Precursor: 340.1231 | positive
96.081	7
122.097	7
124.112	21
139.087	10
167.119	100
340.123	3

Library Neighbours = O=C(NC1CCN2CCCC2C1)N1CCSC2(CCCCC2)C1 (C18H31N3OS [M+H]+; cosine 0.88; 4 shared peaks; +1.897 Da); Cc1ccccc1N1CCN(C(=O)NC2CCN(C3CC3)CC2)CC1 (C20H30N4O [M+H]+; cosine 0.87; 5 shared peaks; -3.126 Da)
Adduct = [M+H]+
Candidate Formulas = C18H23Cl2NO (+0.5 ppm), C16H19ClFN3O2 (+2.5 ppm), C9H13F4N9O (-6.2 ppm); 64 CHNOPSFCl formulas within 10 ppm
Formula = C16H19ClFN3O2
Precursor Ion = C16H20ClFN3O2+
Fragments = 139.087 C7H11N2O+, 124.112 C8H14N+, 122.097 C8H12N+, 96.081 C6H10N+
Rdbe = 8
Smiles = C1CC(NC(=O)C(=O)Nc2cc(Cl)ccc2F)C2CCCCN12
Instrument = Bruker timsTOF Pro 2
Collision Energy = 40 eV
Ccs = 188.2
